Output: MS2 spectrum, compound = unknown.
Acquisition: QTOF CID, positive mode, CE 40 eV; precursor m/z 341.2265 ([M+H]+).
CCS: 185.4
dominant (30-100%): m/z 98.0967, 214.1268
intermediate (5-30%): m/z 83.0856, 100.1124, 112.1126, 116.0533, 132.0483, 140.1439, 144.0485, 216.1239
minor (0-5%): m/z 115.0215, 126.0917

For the [M+H]+ case the neutral comes to 341.2265 - 1.0073 = 340.2192 Da.
Tolerance 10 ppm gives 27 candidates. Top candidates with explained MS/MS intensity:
C11H32N8S2 +0.3 ppm, 42%
C15H33FN2O3S -1.1 ppm, 45%
C18H32N2O2S +2.3 ppm, 97%
C10H28N8O5 +2.8 ppm, 81%
C11H29FN8OS +6.8 ppm, 97%
Rather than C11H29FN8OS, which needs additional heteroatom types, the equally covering C18H32N2O2S is selected (+2.3 ppm, RDBE 4).
MS2 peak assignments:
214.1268 C11H20NOS+, loss of C7H13NO
144.0485 C6H10NOS+, loss of C12H23NO
140.1439 C9H18N+, loss of C9H15NO2S
132.0483 C5H10NOS+, loss of C13H23NO
116.0533 C5H10NS+, loss of C13H23NO2
112.1126 C7H14N+, loss of C11H19NO2S
100.1124 C6H14N+, loss of C12H19NO2S
98.0967 C6H12N+, loss of C12H21NO2S
83.0856 C6H11+, loss of C12H22N2O2S
Structure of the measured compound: 1-(2,3-dimethylpyrrolidin-1-yl)-2-{[2-(2,3-dimethylpyrrolidin-1-yl)-2-oxoethyl]sulfanyl}-2-methylpropan-1-one, C18H32N2O2S, CC1CCN(C(=O)CSC(C)(C)C(=O)N2CCC(C)C2C)C1C.
